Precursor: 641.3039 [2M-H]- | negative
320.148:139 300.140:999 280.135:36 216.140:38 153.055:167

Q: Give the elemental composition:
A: C15H22F3NO3
Q: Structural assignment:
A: O=C(O)C1CCC(C(=O)N(CC2CCC2)CC(F)(F)F)CC1
Q: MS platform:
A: Bruker timsTOF Pro 2
Q: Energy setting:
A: 60 eV
Q: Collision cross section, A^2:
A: 264.6
